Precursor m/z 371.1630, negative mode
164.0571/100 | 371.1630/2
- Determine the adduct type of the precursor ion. [M-H]-
- What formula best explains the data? C18H21FN6O2
- Predicted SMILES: N1(C(CNc2nc3c(cnn3C)c(=O)[nH]2)c2ccc(F)cc2)CCOCC1
- Instrument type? Orbitrap ID-X
- Energy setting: NCE 30%
